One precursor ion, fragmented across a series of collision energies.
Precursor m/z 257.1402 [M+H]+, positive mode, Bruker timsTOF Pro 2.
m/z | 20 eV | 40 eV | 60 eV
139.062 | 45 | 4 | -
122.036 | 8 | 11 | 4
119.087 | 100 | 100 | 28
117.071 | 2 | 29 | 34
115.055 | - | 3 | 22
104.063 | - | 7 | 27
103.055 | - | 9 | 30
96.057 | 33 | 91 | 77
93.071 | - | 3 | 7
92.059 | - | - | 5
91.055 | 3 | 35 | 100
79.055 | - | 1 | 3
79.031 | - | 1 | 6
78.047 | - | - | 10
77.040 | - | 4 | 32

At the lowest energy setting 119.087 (C9H11+) is the base peak; at the highest, 91.055 (C7H7+) is.
- Assign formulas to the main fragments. 139.062 C5H7N4O+; 122.036 C5H4N3O+; 119.087 C9H11+; 117.071 C9H9+; 115.055 C9H7+; 104.063 C8H8+; 103.055 C8H7+; 96.057 C4H6N3+
- Molecular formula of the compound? C14H16N4O
- 2D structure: c1ccnnc1NC(=O)NC(C)c1ccccc1C
